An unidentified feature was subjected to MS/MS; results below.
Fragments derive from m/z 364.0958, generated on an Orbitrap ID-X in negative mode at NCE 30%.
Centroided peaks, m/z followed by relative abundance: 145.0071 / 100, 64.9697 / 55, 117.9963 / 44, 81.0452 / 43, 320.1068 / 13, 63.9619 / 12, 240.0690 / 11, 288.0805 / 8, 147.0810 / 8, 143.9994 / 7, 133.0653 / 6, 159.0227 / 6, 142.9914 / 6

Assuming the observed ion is [M-H]-, M is 364.0958 + 1.0073 = 365.1031 Da.
Elemental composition C16H19N3O5S (-4.0 ppm, RDBE 9), picked from 54 formulas within 5 ppm.
Fragment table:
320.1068 C15H18N3O3S-, loss of carbon dioxide (CO2)
240.0690 C11H14NO3S-, loss of C5H4N2O2
145.0071 C4H5N2O2S-, loss of C12H13NO3
117.9963 C3H4NO2S-, loss of C13H14N2O3
81.0452 C4H5N2-, loss of C12H13NO5S
64.9697 HO2S-, loss of C16H17N3O3
63.9619 O2S-, loss of C16H18N3O3
Bond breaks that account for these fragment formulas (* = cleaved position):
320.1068 *Cn1cc(S(=O)(=O)N2CCCC2c2cccc(OC)c2)cn1
240.0690 *S(=O)(=O)N1CCCC1c1cccc(OC)c1
145.0071 *Cn1cc(S(*)(=O)=O)cn1
81.0452 *Cn1cc(*)cn1
Formula C16H19N3O5S - structure COc1cccc(C2CCCN2S(=O)(=O)c2cnn(CC(=O)O)c2)c1.
